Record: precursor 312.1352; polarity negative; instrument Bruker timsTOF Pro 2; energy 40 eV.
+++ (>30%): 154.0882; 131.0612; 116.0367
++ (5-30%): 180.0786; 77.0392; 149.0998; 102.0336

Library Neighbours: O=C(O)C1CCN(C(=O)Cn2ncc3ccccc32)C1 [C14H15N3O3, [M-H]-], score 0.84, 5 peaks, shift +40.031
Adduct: [M-H]-
Neutral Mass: 313.1426
Formula: C17H19N3O3
Fragments: 154.0882 C8H12NO2-; 131.0612 C8H7N2-; 116.0367 C4H6NO3-; 102.0336 C7H4N-; 77.0392 C6H5-
Smiles: O=C(O)C1CN(C(=O)Cn2ncc3ccccc32)CC1C1CC1
